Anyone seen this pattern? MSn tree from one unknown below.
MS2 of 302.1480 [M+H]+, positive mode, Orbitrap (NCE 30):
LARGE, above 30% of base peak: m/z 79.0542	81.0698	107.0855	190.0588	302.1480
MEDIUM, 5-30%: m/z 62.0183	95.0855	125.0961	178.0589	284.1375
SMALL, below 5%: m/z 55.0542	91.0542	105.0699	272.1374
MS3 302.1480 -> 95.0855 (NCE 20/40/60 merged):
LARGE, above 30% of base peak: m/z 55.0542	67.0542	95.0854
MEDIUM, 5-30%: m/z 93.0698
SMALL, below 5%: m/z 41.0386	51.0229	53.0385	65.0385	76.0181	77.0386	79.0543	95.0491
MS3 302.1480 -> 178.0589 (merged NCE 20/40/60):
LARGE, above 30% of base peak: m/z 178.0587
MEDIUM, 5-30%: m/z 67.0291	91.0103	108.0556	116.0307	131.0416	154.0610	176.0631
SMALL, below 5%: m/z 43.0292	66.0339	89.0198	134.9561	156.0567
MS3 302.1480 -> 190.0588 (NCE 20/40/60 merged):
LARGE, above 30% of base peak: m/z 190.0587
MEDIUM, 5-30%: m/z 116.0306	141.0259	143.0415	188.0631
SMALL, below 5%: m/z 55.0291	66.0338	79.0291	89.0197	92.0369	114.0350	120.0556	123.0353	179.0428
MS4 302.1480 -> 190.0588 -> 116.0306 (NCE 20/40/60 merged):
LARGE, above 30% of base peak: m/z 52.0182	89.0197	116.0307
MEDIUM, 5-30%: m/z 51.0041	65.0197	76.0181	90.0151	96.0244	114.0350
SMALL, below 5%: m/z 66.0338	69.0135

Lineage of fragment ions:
C14H19F3N3O+ -(C7H8F3N3O)-> C7H11+
C14H19F3N3O+ -(C8H12O)-> C6H7F3N3+
C14H19F3N3O+ -(C7H12O)-> C7H7F3N3+
What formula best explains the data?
C14H18F3N3O
Structure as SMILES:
Cc1cc(C(F)(F)F)nc(N2CCCC23CCOCC3)n1
